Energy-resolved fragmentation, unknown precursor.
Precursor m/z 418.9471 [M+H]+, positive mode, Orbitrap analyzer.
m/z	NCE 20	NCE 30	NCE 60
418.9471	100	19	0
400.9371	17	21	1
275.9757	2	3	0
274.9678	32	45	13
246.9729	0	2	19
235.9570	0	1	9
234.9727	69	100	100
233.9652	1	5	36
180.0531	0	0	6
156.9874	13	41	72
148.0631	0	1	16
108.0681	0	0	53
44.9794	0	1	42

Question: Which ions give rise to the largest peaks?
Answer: 400.9371 C14H11ClIN2S+; 274.9678 C8H8IN2O+; 156.9874 C7H6ClS+; 148.0631 C8H8N2O+; 108.0681 C6H8N2+; 44.9794 CHS+
Question: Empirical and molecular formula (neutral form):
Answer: C14H12ClIN2OS
Question: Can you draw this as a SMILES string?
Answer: Cc1cc(I)cnc1NC(=O)CSc1ccc(Cl)cc1
